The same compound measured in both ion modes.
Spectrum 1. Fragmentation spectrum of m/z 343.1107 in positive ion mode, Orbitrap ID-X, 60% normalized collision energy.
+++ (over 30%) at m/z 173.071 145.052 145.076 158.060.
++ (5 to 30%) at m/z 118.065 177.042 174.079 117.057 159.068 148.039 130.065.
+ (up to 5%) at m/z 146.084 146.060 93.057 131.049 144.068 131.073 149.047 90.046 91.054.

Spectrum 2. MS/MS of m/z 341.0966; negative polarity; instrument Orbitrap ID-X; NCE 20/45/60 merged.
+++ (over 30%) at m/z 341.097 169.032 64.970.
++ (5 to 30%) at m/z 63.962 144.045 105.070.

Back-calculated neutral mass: 342.1034 from 343.1107 as [M+H]+, 342.1039 from 341.0966 as [M-H]-.
Formula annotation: C18H18N2O3S. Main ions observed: from the [M-H]- precursor, 169.032 C8H9O2S-; 144.045 C9H6NO-; 105.070 C8H9-; 64.970 HO2S-; 63.962 O2S-. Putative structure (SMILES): Cc1ccc(C)c(S(=O)(=O)NCc2ccc(-c3ccco3)nc2)c1.
